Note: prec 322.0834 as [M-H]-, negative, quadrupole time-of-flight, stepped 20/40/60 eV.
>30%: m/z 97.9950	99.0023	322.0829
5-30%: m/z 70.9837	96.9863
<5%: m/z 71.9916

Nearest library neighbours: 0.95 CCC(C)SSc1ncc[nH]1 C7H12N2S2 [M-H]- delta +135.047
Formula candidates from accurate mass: C9H15ClFN7O3 (-0.7 ppm), C9H14F5N3O4 (+0.7 ppm), C15H15F2N3OS (+0.9 ppm), C17H16ClF2NO (+5.7 ppm), C12H16ClF6N (+9.7 ppm); 67 CHNOPSFCl formulas within 10 ppm
Provide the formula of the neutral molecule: C15H15F2N3OS
Write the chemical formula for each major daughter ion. 99.0023 C3H3N2S-, 97.9950 C3H2N2S-, 96.9863 C3HN2S-
Rings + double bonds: 9
Propose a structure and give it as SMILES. O=C1C(Sc2ncc[nH]2)CCCN1Cc1ccc(F)cc1F
